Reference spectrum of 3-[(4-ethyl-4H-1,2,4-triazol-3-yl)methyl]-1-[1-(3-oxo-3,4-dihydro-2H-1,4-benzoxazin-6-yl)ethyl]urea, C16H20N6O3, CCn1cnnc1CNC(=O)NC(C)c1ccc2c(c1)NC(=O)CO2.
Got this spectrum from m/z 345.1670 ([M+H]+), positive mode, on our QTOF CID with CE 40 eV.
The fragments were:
176.071 | 100
170.104 | 9
153.078 | 19
148.076 | 24
127.098 | 38
120.081 | 7
119.050 | 9
110.072 | 35
106.065 | 7
98.072 | 37
91.055 | 6
82.040 | 5
CCS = 182.7
